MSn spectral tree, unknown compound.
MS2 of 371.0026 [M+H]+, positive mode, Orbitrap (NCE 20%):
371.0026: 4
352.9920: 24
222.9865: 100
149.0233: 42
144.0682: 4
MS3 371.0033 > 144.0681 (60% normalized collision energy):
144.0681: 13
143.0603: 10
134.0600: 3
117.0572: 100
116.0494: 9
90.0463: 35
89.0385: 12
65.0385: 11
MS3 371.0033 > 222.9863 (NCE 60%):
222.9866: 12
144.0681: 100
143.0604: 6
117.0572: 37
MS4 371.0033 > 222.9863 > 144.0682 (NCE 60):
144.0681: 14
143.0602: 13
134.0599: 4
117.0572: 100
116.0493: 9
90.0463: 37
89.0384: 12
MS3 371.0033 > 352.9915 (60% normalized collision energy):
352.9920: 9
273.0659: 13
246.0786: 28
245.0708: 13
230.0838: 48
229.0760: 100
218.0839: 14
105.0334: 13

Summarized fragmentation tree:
C17H12BrN2O3+ -(C8H4BrO3)-> C9H8N2+
C17H12BrN2O3+ -(C8H4O3)-> C9H8BrN2+ -(Br)-> C9H8N2+
C17H12BrN2O3+ -(H2O)-> C17H10BrN2O2+
Question: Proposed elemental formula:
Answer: C17H11BrN2O3
Question: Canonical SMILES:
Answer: O=C(O)c1ccccc1C(=O)Nc1ccc(Br)c2cccnc12
Question: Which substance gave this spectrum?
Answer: 2-[(5-bromoquinolin-8-yl)carbamoyl]benzoic acid
